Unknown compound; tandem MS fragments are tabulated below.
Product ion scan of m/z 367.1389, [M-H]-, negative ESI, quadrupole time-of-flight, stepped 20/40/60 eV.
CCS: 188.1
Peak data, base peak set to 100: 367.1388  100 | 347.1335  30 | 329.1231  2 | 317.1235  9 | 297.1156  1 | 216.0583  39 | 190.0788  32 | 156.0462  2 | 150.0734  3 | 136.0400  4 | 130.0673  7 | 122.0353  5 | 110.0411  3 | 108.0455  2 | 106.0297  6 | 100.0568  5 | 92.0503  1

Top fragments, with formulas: 347.1335 C17H17F2N4O2-, 216.0583 C11H7FN3O-, 190.0788 C10H9FN3-, 130.0673 C6H9FNO-, 122.0353 C5H4N3O-
m/z 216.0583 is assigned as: C11H7FN3O-
Losses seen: FH (hydrogen fluoride) to 347.1335
Chemical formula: C17H19F3N4O2
RDBE: 9
Moieties: alcohol; urea; benzene ring; piperidine; pyrazole; aryl fluoride
Annotated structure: Cc1cc(NC(=O)N2CCC(F)(F)C(CO)C2)nn1-c1cccc(F)c1
